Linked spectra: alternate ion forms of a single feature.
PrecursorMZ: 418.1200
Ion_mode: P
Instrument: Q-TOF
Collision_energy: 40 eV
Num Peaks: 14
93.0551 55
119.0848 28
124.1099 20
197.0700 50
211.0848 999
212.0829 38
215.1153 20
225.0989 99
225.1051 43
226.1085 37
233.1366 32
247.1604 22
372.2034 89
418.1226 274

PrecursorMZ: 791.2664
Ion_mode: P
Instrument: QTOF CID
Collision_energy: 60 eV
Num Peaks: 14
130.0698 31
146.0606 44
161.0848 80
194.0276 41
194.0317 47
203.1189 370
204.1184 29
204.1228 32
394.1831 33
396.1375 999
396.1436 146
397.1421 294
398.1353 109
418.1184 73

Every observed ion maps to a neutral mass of 395.1308 from 418.1200 as [M+Na]+; 395.1296 from 791.2664 as [2M+H]+.
Q: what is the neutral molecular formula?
C21H21N3O3S
Annotate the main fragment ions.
from the [M+Na]+ precursor, 226.1085 C12H15N2NaO+, 225.1051 C11H17N2OS+, 225.0989 C12H14N2NaO+, 211.0848 C11H12N2NaO+
Molecular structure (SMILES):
CCN(C1CCN(c2ccccc2)C1=O)S(=O)(=O)c1cccc2cnccc12
